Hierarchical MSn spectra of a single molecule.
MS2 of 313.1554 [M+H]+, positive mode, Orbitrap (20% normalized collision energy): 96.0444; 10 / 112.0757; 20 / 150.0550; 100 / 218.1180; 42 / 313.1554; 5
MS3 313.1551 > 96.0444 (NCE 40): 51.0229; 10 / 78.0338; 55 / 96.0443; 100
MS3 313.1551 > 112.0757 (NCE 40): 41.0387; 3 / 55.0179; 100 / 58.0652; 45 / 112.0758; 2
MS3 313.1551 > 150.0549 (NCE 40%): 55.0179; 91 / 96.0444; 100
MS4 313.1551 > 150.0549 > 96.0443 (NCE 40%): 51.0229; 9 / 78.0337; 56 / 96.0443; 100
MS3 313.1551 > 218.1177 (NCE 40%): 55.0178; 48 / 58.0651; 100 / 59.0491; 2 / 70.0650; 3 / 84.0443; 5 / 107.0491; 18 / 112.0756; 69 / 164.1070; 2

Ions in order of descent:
C18H21N2O3+ -(C13H15NO2)-> C5H6NO+
C18H21N2O3+ -(C12H11NO2)-> C6H10NO+
C18H21N2O3+ -(C10H13NO)-> C8H8NO2+ -(C3H2O)-> C5H6NO+
C18H21N2O3+ -(C5H5NO)-> C13H16NO2+
What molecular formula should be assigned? C18H20N2O3. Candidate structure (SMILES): O1c2ccccc2CN(C(=O)CCn2ccccc2=O)CC1C.
